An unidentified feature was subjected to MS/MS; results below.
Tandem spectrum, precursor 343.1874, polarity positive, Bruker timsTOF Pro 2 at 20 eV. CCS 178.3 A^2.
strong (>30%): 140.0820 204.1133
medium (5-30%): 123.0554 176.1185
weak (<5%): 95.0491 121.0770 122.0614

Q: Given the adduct [M+H]+, what is the neutral mass? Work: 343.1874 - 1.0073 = 342.1801 Da.
Formula: C17H22N6O2, -0.9 ppm, RDBE 10 (one of 42 candidates at 10 ppm).
With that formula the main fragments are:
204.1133 C11H14N3O+, loss of C6H9N3O
176.1185 C10H14N3+, loss of C7H9N3O2
140.0820 C6H10N3O+, loss of C11H13N3O
123.0554 C6H7N2O+, loss of C11H16N4O
121.0770 C7H9N2+, loss of C10H14N4O2
Thus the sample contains (4R,5R)-1-cyclopropyl-4-{[(6-methoxypyridazin-3-yl)methyl]amino}-5-(1-methyl-1H-pyrazol-5-yl)pyrrolidin-2-one (C17H22N6O2), drawn as COc1ccc(CNC2CC(=O)N(C3CC3)C2c2ccnn2C)nn1.
